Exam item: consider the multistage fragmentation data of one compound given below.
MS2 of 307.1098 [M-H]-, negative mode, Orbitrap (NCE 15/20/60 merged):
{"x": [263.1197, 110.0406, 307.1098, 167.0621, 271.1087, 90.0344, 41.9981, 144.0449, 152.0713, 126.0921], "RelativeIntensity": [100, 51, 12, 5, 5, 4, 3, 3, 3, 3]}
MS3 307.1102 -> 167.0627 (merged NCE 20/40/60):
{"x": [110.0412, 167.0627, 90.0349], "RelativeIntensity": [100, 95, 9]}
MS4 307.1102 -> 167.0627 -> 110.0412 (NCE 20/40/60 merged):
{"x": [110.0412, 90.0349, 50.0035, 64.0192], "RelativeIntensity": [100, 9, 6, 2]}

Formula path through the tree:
C15H16FN2O4- -(C7H8O3)-> C8H8FN2O- -(C2H3NO)-> C6H5FN-
Question: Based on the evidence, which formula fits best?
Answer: C15H17FN2O4
Question: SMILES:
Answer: C(=O)(O)c1cc(NC(=O)CN2CCCCCC2=O)ccc1F
